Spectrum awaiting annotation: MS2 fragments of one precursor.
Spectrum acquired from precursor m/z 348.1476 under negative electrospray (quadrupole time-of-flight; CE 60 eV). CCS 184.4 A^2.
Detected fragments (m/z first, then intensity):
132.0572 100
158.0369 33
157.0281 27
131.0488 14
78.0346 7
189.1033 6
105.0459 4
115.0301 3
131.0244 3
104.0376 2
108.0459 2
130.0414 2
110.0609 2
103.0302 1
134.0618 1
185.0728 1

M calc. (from [M-H]-): 348.1476 + 1.0073 = 349.1549 Da
Mass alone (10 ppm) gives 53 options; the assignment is C19H19N5O2, error +2.9 ppm, RDBE 13.
Explained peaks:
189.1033 C11H13N2O-, loss of C8H5N3O
158.0369 C8H4N3O-, loss of C11H14N2O
132.0572 C7H6N3-, loss of C12H12N2O2
115.0301 C7H3N2-, loss of C12H15N3O2
105.0459 C6H5N2-, loss of C13H13N3O2
78.0346 C5H4N-, loss of C14H14N4O2
Structural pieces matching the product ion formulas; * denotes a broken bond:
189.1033 *C1CCCCN1C(=O)c1cccnc1
158.0369 *C(=O)Nc1cccc2cn[nH]c12
132.0572 *Nc1cccc2cn[nH]c12
115.0301 *c1cccc2cn[nH]c12
Match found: C19H19N5O2 / O=C(Nc1cccc2cn[nH]c12)C1CCCCN1C(=O)c1cccnc1
